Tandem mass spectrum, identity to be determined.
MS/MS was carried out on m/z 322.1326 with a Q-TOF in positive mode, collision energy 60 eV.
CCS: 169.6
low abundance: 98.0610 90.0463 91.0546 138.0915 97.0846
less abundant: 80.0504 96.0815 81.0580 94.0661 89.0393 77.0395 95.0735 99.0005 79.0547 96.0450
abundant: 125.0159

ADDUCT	[M+H]+
FORMULA	C16H20ClN3O2
NAME	1-[(3-chlorophenyl)methyl]-3-[1-(3,5-dimethyl-1,2-oxazol-4-yl)propyl]urea
SMILES	CCC(NC(=O)NCc1cccc(Cl)c1)c1c(C)noc1C
